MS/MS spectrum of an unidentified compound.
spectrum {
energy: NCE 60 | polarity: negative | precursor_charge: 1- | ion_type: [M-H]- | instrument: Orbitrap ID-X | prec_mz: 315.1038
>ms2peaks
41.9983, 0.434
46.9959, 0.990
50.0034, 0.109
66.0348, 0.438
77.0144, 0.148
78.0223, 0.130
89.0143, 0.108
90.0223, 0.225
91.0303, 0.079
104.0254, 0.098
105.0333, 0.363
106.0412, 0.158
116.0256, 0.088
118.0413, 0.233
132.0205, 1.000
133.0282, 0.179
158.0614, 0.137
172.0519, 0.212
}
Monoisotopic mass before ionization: 316.1106
Elemental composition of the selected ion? C14H15N6OS-
Q: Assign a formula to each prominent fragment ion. 104.0254 C5H2N3-, 91.0303 C5H3N2-, 66.0348 C4H4N-, 46.9959 CH3S-, 41.9983 CNO-
Can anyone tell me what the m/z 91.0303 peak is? C5H3N2-
What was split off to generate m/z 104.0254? C9H13N3OS
Which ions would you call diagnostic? 41.9983 = cyanate
Elemental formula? C14H16N6OS
From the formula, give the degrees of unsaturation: 10
List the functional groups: amide; thioether; pyridine
Canonical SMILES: CSCCC(C(=O)Nc1ccn2nnnc2c1)n1cccc1
